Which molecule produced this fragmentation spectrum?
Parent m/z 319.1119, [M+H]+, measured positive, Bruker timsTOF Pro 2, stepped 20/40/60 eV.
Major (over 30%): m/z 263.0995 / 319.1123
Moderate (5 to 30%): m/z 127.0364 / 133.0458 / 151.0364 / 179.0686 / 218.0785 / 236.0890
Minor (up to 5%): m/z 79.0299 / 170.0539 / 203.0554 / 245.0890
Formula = C14H12F2N6O
Smiles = OC1CC(c2cc(F)ccc2F)N(c2ccc3nnnn3n2)C1
